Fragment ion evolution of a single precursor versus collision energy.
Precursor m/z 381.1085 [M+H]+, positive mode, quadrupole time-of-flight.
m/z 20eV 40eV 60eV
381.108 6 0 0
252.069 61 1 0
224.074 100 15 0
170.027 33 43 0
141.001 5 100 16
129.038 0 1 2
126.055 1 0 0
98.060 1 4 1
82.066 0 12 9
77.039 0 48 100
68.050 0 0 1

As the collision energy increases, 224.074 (C11H14NO2S+) gives way to 77.039 (C6H5+) as the dominant ion.
fragments: 252.069 C12H14NO3S+; 224.074 C11H14NO2S+; 170.027 C7H8NO2S+; 141.001 C6H5O2S+; 82.066 C5H8N+; 77.039 C6H5+
formula: C18H18F2N2O3S
name: 1-(benzenesulfonyl)-N-(3,4-difluorophenyl)piperidine-4-carboxamide
smiles: O=C(Nc1ccc(F)c(F)c1)C1CCN(S(=O)(=O)c2ccccc2)CC1
